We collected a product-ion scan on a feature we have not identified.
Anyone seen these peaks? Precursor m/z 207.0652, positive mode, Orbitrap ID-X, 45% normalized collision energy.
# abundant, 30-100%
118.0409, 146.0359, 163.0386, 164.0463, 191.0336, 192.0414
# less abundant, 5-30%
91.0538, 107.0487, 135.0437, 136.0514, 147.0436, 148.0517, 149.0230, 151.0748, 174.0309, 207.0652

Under [M+H]+, neutral M equals 207.0652 - 1.0073 = 206.0579 Da.
Within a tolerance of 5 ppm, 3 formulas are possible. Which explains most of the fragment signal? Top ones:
C11H10O4 +0.1 ppm, 100%
C9H12F2OS +1.1 ppm, 68%
C6H11ClN4O2 +4.2 ppm, 55%
m/z 146.0359 cannot arise from C9H12F2OS, but from C11H10O4 it is readily C9H6O2+.
The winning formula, C11H10O4, shows a +0.1 ppm deviation and RDBE 7.
Top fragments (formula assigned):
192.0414 C10H8O4+, loss of a methyl radical (CH3)
191.0336 C10H7O4+, loss of CH4
164.0463 C9H8O3+, loss of C2H3O
163.0386 C9H7O3+, loss of C2H4O
149.0230 C8H5O3+, loss of C3H6O
146.0359 C9H6O2+, loss of C2H5O2
118.0409 C8H6O+, loss of C3H5O3
Suggested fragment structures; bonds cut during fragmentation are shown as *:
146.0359 *c1ccc2ccc(=O)oc2c1*
The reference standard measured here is 7,8-Dimethoxycoumarin, C11H10O4, c1(OC)ccc2ccc(=O)oc2c1OC.
Anyone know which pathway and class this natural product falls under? Shikimates and Phenylpropanoids; Coumarins; Simple coumarins
Occurrence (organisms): Citrus medica, Citrus maxima
